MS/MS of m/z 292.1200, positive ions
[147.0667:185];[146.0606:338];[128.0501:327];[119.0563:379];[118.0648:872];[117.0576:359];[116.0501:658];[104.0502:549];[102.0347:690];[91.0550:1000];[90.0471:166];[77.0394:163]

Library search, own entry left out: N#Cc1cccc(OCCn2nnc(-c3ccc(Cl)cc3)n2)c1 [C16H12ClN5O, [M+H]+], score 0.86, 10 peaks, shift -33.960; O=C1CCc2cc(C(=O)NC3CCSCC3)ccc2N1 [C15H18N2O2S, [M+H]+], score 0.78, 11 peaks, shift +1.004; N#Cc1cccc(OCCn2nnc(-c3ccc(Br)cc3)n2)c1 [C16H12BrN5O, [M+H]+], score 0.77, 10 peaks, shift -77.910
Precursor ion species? [M+H]+
Suggest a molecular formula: C16H13N5O
Fragmentation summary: 118.0648 C8H8N+; 102.0347 C7H4N+; 91.0550 C7H7+
What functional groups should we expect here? nitrile; benzene ring
Chemical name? 3-[2-(5-phenyl-2H-1,2,3,4-tetrazol-2-yl)ethoxy]benzonitrile
Annotation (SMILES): N#Cc1cccc(OCCn2nnc(-c3ccccc3)n2)c1
Instrument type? Bruker timsTOF Pro 2
Collision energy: 40 eV
Collision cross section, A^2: 166.0
